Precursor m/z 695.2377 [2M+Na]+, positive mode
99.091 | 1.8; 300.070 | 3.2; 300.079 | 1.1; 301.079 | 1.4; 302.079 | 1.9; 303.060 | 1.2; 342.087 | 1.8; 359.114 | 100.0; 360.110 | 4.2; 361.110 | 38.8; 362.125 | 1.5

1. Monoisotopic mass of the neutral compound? 336.1241
2. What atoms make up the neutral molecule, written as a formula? C17H21ClN2O3
3. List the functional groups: amide, alcohol, benzene ring, piperidine, aryl chloride
4. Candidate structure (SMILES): NC(=O)CC1(O)CCCN(C(=O)C2(c3cccc(Cl)c3)CC2)C1
5. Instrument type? Bruker timsTOF Pro 2
6. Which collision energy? 60 eV
7. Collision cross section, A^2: 246.6
